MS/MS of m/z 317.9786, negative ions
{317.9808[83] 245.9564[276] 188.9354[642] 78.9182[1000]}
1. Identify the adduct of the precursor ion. [M-H]-
2. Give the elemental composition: C11H11BrFNO4
3. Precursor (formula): C11H10BrFNO4-
4. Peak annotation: 188.9354 C6H3BrFO-; 78.9182 Br-
5. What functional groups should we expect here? carboxylic acid; amide; benzene ring; aryl fluoride; aryl bromide
6. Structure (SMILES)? O=C(O)CCNC(=O)COc1ccc(F)cc1Br
7. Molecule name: 3-[2-(2-bromo-4-fluorophenoxy)acetamido]propanoic acid
8. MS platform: Bruker timsTOF Pro 2
9. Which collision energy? 20/40/60 eV combined
10. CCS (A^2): 179.7
